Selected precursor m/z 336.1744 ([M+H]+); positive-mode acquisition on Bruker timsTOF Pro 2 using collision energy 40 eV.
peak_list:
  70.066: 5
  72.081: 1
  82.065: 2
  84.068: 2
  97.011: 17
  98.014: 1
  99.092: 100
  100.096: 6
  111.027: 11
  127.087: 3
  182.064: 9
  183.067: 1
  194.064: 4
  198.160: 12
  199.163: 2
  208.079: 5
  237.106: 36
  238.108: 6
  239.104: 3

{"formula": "C17H25N3O2S", "smiles": "O=C(CCc1ccsc1)N1CCN(CC(=O)N2CCCC2)CC1"}
